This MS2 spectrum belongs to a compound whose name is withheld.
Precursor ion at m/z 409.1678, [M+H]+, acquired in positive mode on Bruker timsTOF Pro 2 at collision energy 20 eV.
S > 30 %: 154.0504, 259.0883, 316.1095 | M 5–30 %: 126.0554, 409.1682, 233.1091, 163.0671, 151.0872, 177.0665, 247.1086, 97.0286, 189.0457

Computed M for [M+H]+: 409.1678 - 1.0073 = 408.1605
formula_candidates=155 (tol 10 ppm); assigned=C22H21FN4O3; error=+1.8 ppm; rdbe=14
Taking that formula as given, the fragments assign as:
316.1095 C16H15FN3O3+, loss of C6H7N
259.0883 C14H12FN2O2+, loss of C8H10N2O
233.1091 C13H14FN2O+, loss of C9H8N2O2
154.0504 C7H8NO3+, loss of C15H14FN3
126.0554 C6H8NO2+, loss of C16H14FN3O
Substructures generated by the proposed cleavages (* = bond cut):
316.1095 *C(=O)CNC(=O)C1CCOC1c1cnn(-c2ccccc2F)c1
259.0883 *C(=O)C1CCOC1c1cnn(-c2ccccc2F)c1
233.1091 *C1CCOC1c1cnn(-c2ccccc2F)c1
154.0504 *C(=O)CNC(=O)C1CCOC1*
With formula C22H21FN4O3, the structure that explains the spectrum is O=C(CNC(=O)C1CCOC1c1cnn(-c2ccccc2F)c1)Nc1ccccc1.
